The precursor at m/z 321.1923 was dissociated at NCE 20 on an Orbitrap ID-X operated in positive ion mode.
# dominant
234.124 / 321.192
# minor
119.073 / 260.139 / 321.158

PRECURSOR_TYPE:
[M+H]+
Formula:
C16H24N4O3
Interpreted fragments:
234.124 C12H16N3O2+
Sum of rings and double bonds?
7
What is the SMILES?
O=C(c1ccc(N2CCN(CCO)CC2)nc1)N1CCOCC1
What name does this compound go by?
2-{4-[5-(4-morpholinylcarbonyl)-2-pyridinyl]-1-piperazinyl}ethanol
